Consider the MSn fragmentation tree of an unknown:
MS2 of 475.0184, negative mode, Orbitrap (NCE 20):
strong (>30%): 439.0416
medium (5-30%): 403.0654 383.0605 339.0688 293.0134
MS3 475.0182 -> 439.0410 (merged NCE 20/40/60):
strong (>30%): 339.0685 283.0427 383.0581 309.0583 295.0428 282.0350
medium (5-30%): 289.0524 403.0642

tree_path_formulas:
C18H12Cl2F3N4O4- -(ClH)-> C18H11ClF3N4O4-
ADDUCT	[M+Cl]-
FORMULA	C18H12ClF3N4O4
CLASS	Quinolines and derivatives / Quinoline carboxylic acids
SMILES	Nc1nc(-n2cc(C(=O)O)c(=O)c3cc(F)c(N4CC(O)C4)c(Cl)c32)c(F)cc1F
NAME	Delafloxacin
